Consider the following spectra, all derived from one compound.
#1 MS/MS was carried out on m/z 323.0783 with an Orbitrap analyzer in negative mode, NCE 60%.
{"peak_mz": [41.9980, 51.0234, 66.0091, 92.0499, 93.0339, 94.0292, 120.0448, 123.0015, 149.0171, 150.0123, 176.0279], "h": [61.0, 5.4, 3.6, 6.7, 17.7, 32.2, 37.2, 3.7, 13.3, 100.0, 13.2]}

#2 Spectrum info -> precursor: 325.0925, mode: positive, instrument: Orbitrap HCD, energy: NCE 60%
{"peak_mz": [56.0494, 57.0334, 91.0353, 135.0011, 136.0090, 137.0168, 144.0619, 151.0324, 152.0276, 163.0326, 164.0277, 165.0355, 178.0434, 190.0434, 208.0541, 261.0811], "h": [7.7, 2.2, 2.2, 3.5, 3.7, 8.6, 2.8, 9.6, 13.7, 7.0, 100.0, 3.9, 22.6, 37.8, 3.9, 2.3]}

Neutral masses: 324.0856 from 323.0783 as [M-H]-, 324.0852 from 325.0925 as [M+H]+.
Identify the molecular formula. C14H14F2N4OS
Give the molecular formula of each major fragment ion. from the [M-H]- precursor, 94.0292 C5H4NO-; 93.0339 C6H5O-; 92.0499 C6H6N-; 51.0234 C4H3-; 41.9980 CNO-
In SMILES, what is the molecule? O=C(NC1CN(c2ncnc3ccsc23)C1)C1CC(F)(F)C1
